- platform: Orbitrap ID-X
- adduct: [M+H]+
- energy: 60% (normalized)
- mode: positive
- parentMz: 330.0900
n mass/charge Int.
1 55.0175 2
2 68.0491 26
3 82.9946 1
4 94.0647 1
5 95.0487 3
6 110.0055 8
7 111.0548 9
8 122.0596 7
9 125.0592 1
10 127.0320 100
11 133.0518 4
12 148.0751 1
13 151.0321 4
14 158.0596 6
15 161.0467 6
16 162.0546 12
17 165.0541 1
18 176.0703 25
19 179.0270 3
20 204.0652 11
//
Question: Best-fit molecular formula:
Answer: C16H15N3O3S
Question: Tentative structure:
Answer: COc1ccc(N2C(=O)CC(Sc3nccc(C)n3)C2=O)cc1
